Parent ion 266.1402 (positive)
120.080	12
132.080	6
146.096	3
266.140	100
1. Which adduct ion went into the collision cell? [M+H]+
2. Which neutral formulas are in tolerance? C15H15N5 (+0.7 ppm), C11H20FNO5 (+1.4 ppm), C7H19N7O2S (+3.1 ppm); 6 CHNOPSFCl formulas within 5 ppm
3. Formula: C15H15N5
4. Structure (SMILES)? N#Cc1cncc(N2CCCC(c3ccncc3)C2)n1
5. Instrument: Orbitrap ID-X
6. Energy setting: NCE 20%
